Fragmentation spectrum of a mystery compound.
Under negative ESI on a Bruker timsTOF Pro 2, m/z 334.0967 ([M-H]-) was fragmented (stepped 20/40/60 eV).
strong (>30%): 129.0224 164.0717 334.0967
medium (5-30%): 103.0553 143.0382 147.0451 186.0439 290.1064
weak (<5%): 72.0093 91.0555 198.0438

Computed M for [M-H]-: 334.0967 + 1.0073 = 335.1040
Mass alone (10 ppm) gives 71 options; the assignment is C16H18ClN3O3, error +0.9 ppm, RDBE 9.
Product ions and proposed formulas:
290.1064 C15H17ClN3O-, loss of carbon dioxide (CO2)
164.0717 C9H10NO2-, loss of C7H7ClN2O
147.0451 C9H7O2-, loss of C7H10ClN3O
143.0382 C6H8ClN2-, loss of C10H9NO3
129.0224 C5H6ClN2-, loss of C11H11NO3
The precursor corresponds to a C16H18ClN3O3 species with structure Cc1nn(CC(=O)NC(Cc2ccccc2)C(=O)O)c(C)c1Cl.
Because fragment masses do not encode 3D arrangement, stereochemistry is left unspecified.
